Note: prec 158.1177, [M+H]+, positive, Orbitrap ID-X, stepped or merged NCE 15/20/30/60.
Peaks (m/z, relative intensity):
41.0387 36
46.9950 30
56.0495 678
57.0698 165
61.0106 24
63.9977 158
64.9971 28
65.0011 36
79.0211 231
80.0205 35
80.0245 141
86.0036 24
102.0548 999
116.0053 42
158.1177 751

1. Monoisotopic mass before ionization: 157.1103
2. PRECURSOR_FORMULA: C8H16NO2+
3. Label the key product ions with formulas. 102.0548 C4H8NO2+; 57.0698 C4H9+; 56.0495 C3H6N+; 41.0387 C3H5+
4. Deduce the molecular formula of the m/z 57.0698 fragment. C4H9+
5. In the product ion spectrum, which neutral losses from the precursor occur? C4H8 (butene) to 102.0548
6. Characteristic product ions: 57.0698 = butyl cation
7. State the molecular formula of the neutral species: C8H15NO2
8. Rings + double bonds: 2
9. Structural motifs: carboxylic acid, tertiary amine
10. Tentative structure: CC(C)(C)N1CCC1C(=O)O
